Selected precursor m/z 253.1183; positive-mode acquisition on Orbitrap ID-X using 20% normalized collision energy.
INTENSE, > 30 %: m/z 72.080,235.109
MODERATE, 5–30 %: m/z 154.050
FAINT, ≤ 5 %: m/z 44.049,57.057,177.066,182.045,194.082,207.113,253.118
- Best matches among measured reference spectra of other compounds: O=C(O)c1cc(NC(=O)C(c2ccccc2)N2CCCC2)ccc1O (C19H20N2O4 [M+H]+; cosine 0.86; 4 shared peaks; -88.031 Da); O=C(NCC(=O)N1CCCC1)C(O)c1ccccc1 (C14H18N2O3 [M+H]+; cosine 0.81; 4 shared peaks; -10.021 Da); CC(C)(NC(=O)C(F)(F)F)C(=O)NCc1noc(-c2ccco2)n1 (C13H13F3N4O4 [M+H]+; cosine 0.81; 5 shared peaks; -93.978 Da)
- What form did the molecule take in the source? [M+H]+
- Formula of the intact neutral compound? C12H16N2O4
- Neutral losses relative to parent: H2O (water) to 235.109
- Candidate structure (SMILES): Cc1nc(C(=O)N(C)CC(C)O)ccc1C(=O)O
